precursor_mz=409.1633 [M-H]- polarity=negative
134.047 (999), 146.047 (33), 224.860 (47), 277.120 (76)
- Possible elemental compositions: C22H25F3O4 (+0.2 ppm), C20H22N6O4 (+0.8 ppm), C18H24F2N6OS (+1.3 ppm), C10H28F2N8O3S2 (+2.9 ppm); 69 CHNOPSFCl formulas within 5 ppm
- what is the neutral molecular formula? C20H22N6O4
- What's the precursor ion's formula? C20H21N6O4-
- Which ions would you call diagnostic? 134.047 = deprotonated adenine
- Library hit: A2AR-agonist-1
- SMILES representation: n1(C2OC(CO)C(O)C2O)cnc2c(NCCc3c[nH]c4ccccc34)ncnc21
- Which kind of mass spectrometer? Orbitrap ID-X
- Which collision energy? 60% (normalized)
